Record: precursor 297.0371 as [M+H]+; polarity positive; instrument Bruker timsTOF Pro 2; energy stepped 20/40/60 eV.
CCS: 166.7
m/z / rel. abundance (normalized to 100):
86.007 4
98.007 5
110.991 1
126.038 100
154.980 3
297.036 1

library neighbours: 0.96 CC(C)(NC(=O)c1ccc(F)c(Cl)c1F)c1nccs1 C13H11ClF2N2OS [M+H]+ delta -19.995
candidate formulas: C12H4N6O4 (+1.4 ppm), C12H12N2O3S2 (+3.0 ppm), C6H14F2N2O5S2 (-4.7 ppm), C12H4F4N4O (-7.8 ppm); 73 CHNOPSFCl formulas within 10 ppm
formula: C12H12N2O3S2
precursor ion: C12H13N2O3S2+
smiles: CC(C)(NC(=O)c1ccc(C(=O)O)s1)c1nccs1
